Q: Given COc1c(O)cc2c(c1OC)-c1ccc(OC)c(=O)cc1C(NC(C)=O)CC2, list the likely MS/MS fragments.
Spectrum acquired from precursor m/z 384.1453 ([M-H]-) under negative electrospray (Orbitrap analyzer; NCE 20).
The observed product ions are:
- intense: 369.1201 [C20H19NO6-] / 384.1437 [C21H22NO6-]
- moderate: 354.0968 [C19H16NO6-]
- faint: 325.1076 [C19H17O5-]
